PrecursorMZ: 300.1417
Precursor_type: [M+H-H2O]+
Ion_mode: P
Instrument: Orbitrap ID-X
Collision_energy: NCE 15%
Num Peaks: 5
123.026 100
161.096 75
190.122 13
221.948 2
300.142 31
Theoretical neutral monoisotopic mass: 317.1449. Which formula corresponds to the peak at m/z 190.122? C12H16NO+. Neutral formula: C18H23NO2S. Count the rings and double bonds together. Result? 8. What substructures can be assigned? amide, alcohol, benzene ring, thiophene. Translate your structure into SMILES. CC(C)(C)c1ccc(C(=O)NCCC(O)c2cccs2)cc1.
